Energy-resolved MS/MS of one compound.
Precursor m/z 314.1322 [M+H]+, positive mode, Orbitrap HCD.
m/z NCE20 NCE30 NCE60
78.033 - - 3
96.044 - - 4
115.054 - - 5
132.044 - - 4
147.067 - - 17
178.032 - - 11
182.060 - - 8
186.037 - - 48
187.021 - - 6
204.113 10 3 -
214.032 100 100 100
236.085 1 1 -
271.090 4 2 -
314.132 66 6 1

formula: C17H19N3OS
smiles: CN1CCN(C(=O)c2cccnc2Sc2ccccc2)CC1
